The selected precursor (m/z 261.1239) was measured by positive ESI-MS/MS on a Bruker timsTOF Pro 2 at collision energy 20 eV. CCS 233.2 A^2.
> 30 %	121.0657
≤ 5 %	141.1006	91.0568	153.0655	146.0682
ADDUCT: [M+H]+
CANDIDATE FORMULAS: C14H16N2O3 (+2.0 ppm), C11H17FN2O4 (-2.4 ppm), C8H17N6O2P (+6.0 ppm), C12H13FN6 (-7.5 ppm), C14H19ClF2 (+8.8 ppm); 18 CHNOPSFCl formulas within 10 ppm
FORMULA: C14H16N2O3
PRECURSOR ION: C14H17N2O3+
SMILES: COc1ccc(CNC(=O)NCc2ccco2)cc1
